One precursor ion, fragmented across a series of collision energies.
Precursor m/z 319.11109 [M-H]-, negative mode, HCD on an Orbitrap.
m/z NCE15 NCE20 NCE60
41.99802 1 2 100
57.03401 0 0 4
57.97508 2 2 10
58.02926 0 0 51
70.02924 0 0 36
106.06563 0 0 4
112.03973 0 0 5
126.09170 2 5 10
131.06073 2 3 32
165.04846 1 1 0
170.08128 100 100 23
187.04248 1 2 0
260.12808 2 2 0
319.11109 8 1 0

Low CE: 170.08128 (C8H12NO3-) most intense. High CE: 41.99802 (CNO-) most intense.
formula	C16H20N2O3S
smiles	c1c(C)cccc1NC(=S)NC(=O)CC1CC(C)(C)OC1=O
name	N-[(5,5-dimethyl-2-oxotetrahydrofuran-3-yl)acetyl]-N'-(3-methylphenyl)thiourea
